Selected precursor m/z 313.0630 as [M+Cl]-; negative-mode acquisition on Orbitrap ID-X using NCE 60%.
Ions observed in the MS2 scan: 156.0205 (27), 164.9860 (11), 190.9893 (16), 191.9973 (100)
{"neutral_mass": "278.0934", "formula": "C13H15ClN4O", "smiles": "C1CC1CN(C)C(=O)Nc1ccc(Cl)c2cn[nH]c12"}
